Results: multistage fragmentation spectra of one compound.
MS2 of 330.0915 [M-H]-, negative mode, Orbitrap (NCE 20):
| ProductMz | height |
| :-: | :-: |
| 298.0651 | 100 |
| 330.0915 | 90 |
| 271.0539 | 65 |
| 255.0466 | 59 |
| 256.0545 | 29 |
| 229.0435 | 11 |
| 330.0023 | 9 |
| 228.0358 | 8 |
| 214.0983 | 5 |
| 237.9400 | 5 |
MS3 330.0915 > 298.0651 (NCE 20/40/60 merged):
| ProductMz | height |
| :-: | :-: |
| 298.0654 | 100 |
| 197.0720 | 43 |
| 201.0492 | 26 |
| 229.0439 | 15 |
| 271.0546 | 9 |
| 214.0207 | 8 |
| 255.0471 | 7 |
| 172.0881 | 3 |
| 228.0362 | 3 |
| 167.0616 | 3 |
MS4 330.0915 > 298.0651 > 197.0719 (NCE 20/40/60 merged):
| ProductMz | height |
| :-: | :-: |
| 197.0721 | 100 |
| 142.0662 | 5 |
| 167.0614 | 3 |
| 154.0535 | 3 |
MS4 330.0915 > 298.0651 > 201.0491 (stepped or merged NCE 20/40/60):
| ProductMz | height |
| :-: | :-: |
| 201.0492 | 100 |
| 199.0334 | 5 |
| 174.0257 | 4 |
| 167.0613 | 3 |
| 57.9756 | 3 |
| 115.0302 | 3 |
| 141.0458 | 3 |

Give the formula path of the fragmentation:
C16H16N3O3S- -(CH4O)-> C15H12N3O2S- -(C4H3NO2)-> C11H9N2S-
formula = C16H17N3O3S
smiles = COc1cccc2c1N(C(=O)c1csc(NC(C)=O)n1)CCC2
